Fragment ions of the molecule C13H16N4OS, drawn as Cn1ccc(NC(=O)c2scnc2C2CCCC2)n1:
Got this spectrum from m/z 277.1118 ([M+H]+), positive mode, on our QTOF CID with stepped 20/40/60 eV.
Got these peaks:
small peaks, up to 5%:
91.055, 96.056 [C4H6N3+], 162.038 [C9H8NS+], 259.102 [C13H15N4S+]
mid-size peaks, 5 to 30%:
98.007 [C4H4NS+], 112.022 [C5H6NS+], 124.051 [C5H6N3O+], 260.086 [C13H14N3OS+]
big peaks, over 30%:
154.069 [C8H12NS+], 277.113 [C13H17N4OS+]
